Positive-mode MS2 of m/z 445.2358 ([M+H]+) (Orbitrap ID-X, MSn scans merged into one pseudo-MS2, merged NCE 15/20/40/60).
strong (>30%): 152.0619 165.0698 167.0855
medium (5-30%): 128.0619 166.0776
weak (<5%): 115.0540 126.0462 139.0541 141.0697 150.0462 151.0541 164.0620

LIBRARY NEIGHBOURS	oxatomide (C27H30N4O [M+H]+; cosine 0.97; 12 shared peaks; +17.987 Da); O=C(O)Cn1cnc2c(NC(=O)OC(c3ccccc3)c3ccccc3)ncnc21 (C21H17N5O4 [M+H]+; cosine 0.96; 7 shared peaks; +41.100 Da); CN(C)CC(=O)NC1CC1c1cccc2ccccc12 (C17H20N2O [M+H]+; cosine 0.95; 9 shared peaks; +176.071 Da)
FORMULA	C25H28N6O2
FRAGMENTS	167.0855 C13H11+; 166.0776 C13H10+; 165.0698 C13H9+; 141.0697 C11H9+; 128.0619 C10H8+; 115.0540 C9H7+
SMILES	Cn1c(=O)c2[nH]c(CN3CCN(C(c4ccccc4)c4ccccc4)CC3)nc2n(C)c1=O
